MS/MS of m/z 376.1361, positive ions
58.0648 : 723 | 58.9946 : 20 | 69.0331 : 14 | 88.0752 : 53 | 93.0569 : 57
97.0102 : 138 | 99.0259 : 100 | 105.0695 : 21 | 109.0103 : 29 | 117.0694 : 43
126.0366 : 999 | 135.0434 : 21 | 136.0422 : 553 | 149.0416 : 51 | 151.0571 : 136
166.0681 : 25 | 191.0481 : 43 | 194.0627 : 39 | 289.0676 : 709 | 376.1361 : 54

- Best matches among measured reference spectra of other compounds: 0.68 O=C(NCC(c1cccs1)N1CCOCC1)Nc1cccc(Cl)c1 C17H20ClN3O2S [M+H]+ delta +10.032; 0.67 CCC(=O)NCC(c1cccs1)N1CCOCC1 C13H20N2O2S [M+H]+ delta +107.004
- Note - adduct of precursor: [M+H]+
- Which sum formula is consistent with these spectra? C15H25N3O4S2
- Major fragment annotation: 289.0676 C11H17N2O3S2+, 136.0422 C4H10NO2S+, 126.0366 C6H8NS+, 97.0102 C5H5S+, 58.0648 C3H8N+
- Output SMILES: CC(C)(NS(C)(=O)=O)C(=O)NCC(c1cccs1)N1CCOCC1
- MS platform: Orbitrap ID-X
- Which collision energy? stepped or merged NCE 20/30/60
